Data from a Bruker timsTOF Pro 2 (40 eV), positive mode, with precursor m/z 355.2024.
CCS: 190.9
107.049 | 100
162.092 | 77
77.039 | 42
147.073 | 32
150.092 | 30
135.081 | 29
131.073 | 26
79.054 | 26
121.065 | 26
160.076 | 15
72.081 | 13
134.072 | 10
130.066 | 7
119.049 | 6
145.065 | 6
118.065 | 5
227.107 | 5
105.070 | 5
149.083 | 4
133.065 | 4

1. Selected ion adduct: [M+H]+
2. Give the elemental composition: C21H26N2O3
3. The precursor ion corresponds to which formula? C21H27N2O3+
4. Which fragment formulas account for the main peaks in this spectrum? 162.092 C10H12NO+; 107.049 C7H7O+; 77.039 C6H5+
5. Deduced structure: c1ccccc1OCC(=O)NCC(c1ccc(OC)cc1)N1CCCC1
